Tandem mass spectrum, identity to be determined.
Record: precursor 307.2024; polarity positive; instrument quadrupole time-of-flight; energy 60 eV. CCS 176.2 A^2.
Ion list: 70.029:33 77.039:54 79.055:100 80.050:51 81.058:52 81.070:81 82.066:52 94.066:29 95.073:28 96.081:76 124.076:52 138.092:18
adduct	[M+H]+
neutral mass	306.1943
precursor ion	C17H27N2O3+
fragments	96.081 C6H10N+; 81.070 C6H9+; 79.055 C6H7+
formula	C17H26N2O3
rdbe	6
groups	amide; morpholine
smiles	CCC(C(=O)N1CCOC2CCCCC21)c1c(C)noc1C
